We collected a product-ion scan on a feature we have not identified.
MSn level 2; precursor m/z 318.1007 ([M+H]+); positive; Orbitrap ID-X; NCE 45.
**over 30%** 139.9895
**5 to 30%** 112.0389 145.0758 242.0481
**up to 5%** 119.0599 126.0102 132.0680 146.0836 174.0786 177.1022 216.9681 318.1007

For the [M+H]+ case the neutral comes to 318.1007 - 1.0073 = 317.0934 Da.
Taking C16H16ClN3O2 from the 25 candidates at 5 ppm (+1.0 ppm error, RDBE 10).
Diagnostic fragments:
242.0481 C13H9ClN3+, loss of C3H8O2
177.1022 C10H13N2O+, loss of C6H4ClNO
146.0836 C9H10N2+, loss of C7H7ClNO2
145.0758 C9H9N2+, loss of C7H8ClNO2
139.9895 C6H3ClNO+, loss of C10H14N2O
Fragments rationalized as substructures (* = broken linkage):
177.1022 *Nc1ccccc1N1CCOCC1
139.9895 *C(=O)c1cccnc1Cl
Conclusion: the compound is O=C(Nc1ccccc1N1CCOCC1)c1cccnc1Cl, formula C16H16ClN3O2.
